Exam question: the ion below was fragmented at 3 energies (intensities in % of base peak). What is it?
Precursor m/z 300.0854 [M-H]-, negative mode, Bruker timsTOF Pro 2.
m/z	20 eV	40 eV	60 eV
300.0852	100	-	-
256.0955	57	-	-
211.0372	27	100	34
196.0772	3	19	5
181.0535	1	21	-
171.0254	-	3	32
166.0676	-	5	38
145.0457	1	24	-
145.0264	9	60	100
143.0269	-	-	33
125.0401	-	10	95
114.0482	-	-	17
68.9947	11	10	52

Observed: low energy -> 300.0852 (C14H13F3NO3-) base peak; high energy -> 145.0264 (C7H4F3-) base peak.
- Fragment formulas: 256.0955 C13H13F3NO-, 211.0372 C11H6F3O-, 196.0772 C13H10NO-, 171.0254 C11H4FO-, 145.0457 C10H6F-, 145.0264 C7H4F3-, 125.0401 C10H5-, 68.9947 CF3-
- Anyone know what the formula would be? C14H14F3NO3
- Please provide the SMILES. CN(CC(=O)O)C(=O)C1CC1c1ccccc1C(F)(F)F
